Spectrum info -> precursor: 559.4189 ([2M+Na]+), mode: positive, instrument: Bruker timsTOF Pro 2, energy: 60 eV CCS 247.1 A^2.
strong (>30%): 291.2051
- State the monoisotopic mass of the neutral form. 268.2151
- what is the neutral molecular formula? C15H28N2O2
